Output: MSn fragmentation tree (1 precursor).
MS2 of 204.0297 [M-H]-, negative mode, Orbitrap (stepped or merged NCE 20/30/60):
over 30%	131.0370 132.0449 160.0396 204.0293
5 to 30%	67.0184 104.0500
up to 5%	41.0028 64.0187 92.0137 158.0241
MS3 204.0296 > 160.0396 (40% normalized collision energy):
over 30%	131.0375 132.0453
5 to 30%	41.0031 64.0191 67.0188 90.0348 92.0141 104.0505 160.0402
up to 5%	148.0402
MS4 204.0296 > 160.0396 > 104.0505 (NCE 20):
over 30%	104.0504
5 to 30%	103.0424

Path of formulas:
C10H6NO4- -(CO2)-> C9H6NO2- -(C2O2)-> C7H6N-
Formula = C10H7NO4
Smiles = O=C(O)c1ccc(-c2ccco2)[nH]c1=O
